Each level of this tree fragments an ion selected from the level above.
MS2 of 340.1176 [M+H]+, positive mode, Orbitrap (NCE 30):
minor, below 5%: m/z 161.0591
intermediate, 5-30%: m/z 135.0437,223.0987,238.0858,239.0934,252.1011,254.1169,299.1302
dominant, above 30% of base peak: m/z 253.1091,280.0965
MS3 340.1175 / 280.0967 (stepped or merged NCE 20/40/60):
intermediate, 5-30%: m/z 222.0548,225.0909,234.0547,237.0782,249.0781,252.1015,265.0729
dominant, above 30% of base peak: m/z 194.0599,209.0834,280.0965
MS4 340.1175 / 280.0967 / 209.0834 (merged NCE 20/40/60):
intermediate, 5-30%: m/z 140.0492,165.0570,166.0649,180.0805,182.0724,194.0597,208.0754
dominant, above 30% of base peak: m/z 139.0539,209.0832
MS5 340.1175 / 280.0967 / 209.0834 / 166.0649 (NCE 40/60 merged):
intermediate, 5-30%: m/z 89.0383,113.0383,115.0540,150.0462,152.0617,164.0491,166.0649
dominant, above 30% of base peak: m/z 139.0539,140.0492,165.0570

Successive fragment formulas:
C19H18NO5+, minus C2H4O2 gives C17H14NO3+
MolecularFormula:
C19H17NO5
Title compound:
mofezolac
Give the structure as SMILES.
c1cc(OC)ccc1-c1c(-c2ccc(OC)cc2)noc1CC(=O)O
